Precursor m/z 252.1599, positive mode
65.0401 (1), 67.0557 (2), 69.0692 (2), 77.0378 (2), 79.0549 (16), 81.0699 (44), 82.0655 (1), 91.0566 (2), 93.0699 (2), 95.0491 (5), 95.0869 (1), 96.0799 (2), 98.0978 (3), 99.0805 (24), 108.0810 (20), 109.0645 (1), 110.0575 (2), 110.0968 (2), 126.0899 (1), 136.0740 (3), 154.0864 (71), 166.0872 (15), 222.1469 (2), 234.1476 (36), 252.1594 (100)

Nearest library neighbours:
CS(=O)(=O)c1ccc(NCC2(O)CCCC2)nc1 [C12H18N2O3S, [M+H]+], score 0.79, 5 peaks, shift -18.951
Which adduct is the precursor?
[M+H-H2O]+
Give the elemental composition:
C14H23NO4
Major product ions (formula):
234.1476 C14H20NO2+; 154.0864 C8H12NO2+; 108.0810 C7H10N+; 99.0805 C6H11O+; 81.0699 C6H9+
Which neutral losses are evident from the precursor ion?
H2O (water) to 234.1476
What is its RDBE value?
4
Structure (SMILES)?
CC1(CNC(=O)C2CCCC(C(=O)O)C2)CCCO1
MS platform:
Bruker timsTOF Pro 2
Energy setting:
20/40/60 eV combined
Collision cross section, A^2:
153.5
